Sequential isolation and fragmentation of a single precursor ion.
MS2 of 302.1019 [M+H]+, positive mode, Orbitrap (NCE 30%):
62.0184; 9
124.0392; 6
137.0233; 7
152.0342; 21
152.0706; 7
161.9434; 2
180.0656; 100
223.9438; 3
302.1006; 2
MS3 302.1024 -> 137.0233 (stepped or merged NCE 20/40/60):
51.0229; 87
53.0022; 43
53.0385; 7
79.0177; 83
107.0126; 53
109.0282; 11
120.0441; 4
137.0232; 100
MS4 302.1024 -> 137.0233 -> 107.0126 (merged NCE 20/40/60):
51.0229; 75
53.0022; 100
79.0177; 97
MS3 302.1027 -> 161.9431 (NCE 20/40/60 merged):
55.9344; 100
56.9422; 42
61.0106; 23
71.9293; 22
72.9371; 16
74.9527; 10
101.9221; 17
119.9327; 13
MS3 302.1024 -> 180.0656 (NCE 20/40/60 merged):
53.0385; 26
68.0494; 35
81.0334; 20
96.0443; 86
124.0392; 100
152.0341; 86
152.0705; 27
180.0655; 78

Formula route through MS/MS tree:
C16H16NO5+ -(C9H11NO2)-> C7H5O3+ -(CH2O)-> C6H3O2+
C16H16NO5+ -(C7H6O2)-> C9H10NO3+
formula	C16H15NO5
smiles	CCOC(=O)c1ccc(Oc2ccc3c(c2)OCO3)c(N)c1
